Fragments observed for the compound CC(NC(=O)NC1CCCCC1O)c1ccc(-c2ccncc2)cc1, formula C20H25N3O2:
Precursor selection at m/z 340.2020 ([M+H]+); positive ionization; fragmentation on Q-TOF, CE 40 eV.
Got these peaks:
strong (>30%): 225.1031 [C14H13N2O+]
medium (5-30%): 182.0931 183.0999 184.1005 [C12H12N2+] 199.1238 [C13H15N2+]
weak (<5%): 155.0736 [C11H9N+] 210.0792 [C13H10N2O+] 340.2041 [C20H26N3O2+]
CCS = 199.4
